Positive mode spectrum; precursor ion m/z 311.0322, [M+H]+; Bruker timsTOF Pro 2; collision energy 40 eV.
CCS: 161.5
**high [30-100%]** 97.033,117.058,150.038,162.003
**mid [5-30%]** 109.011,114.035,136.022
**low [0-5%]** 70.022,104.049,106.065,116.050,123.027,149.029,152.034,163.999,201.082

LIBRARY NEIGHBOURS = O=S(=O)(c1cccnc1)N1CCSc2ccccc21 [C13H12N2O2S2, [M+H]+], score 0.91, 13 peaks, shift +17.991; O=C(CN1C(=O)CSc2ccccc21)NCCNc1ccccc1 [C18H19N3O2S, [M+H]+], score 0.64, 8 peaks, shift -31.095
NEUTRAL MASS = 310.0246
CANDIDATE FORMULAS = C13H11FN2O2S2 (+1.1 ppm), C7H17Cl2FN4S2 (-2.1 ppm), C8H6F4N6OS (-3.4 ppm), C11H2F4N6O (+7.4 ppm), C13H8F2N2O3S (+8.2 ppm); 93 CHNOPSFCl formulas within 10 ppm
FORMULA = C13H11FN2O2S2
SMILES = O=S(=O)(c1cncc(F)c1)N1CCSc2ccccc21
